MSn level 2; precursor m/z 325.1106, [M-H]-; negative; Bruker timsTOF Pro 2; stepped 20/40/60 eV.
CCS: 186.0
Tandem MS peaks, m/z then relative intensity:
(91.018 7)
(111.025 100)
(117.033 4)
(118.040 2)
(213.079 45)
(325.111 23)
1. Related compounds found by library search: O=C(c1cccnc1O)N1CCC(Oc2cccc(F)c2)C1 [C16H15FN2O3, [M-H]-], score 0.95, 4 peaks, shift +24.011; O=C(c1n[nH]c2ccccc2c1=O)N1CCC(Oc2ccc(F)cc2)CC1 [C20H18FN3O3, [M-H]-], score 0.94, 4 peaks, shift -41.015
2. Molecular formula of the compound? C17H15FN4O2
3. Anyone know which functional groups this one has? amide; benzene ring; pyrrolidine; aryl fluoride
4. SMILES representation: O=C(c1cccc2nn[nH]c12)N1CCC(Oc2cccc(F)c2)C1
